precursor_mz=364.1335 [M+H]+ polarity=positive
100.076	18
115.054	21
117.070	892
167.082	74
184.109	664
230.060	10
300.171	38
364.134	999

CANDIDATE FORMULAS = C10H27ClN5O3PS (+0.4 ppm), C17H21N3O4S (+2.6 ppm), C13H14F5N7 (+8.6 ppm); 94 CHNOPSFCl formulas within 10 ppm
FORMULA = C17H21N3O4S
FRAGMENTS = 184.109 C8H14N3O2+, 167.082 C8H11N2O2+, 117.070 C9H9+
GROUPS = sulfonamide; benzene ring
SMILES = Cc1noc(C2CCC(CNS(=O)(=O)C3Cc4ccccc4C3)O2)n1
NAME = N-{[(2R,5S)-5-(3-methyl-1,2,4-oxadiazol-5-yl)oxolan-2-yl]methyl}-2,3-dihydro-1H-indene-2-sulfonamide
INSTRUMENT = Bruker timsTOF Pro 2
COLLISION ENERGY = 20 eV
CCS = 177.6
